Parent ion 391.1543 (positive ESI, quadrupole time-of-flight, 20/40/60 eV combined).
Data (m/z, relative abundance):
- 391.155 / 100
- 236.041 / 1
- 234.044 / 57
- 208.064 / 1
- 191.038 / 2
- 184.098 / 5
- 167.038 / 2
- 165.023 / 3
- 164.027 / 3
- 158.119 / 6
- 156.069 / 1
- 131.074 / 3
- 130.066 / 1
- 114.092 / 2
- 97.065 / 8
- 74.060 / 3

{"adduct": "[M+H]+", "formula": "C19H23ClN4O3", "rdbe": "10", "groups": "urea; benzene ring; morpholine; pyrazole; aryl chloride", "smiles": "Cc1cc(NC(=O)N2CCOC3(CCCOC3)C2)nn1-c1cccc(Cl)c1"}
